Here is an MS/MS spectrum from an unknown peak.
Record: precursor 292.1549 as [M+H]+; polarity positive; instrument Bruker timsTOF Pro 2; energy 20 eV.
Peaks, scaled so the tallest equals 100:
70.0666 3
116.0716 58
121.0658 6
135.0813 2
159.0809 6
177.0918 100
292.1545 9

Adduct [M+H]+ -> M = 292.1549 - 1.0073 = 291.1476 Da
There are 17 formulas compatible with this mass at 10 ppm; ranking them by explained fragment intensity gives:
C16H21NO4 +1.9 ppm, 100%
C10H22N5O3P +5.5 ppm, 100%
C9H18FN7O3 +7.2 ppm, 100%
C9H21N7O2S -0.4 ppm, 96%
C14H18FN5O -6.6 ppm, 67%
Tied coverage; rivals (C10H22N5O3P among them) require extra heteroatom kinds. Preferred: C16H21NO4, +1.9 ppm, RDBE 7.
Main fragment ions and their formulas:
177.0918 C11H13O2+, loss of C5H9NO2
159.0809 C11H11O+, loss of C5H11NO3
121.0658 C8H9O+, loss of C8H13NO3; methoxybenzyl
116.0716 C5H10NO2+, loss of C11H12O2
Annotated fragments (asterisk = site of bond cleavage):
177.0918 *C(=O)CCCc1ccc(OC)cc1
121.0658 *Cc1ccc(OC)cc1
116.0716 *N1CCCC1C(=O)O
Formula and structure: C16H21NO4; COc1ccc(CCCC(=O)N2CCCC2C(=O)O)cc1
